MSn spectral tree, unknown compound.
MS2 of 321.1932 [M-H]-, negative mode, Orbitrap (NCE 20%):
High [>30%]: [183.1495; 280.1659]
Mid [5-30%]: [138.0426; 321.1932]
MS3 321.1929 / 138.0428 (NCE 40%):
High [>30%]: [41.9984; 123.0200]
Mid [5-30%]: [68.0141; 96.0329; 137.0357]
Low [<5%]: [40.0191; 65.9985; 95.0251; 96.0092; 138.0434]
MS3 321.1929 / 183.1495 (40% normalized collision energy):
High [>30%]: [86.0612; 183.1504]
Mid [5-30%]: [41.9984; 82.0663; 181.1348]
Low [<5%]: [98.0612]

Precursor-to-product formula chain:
C16H25N4O3-, minus C10H19N2O gives C6H6N2O2-
C16H25N4O3-, minus C6H6N2O2 gives C10H19N2O-
Q: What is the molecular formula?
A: C16H26N4O3
Q: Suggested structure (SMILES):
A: Cc1noc(C)c1NC(=O)N1CCCC(CNC(=O)C(C)C)C1
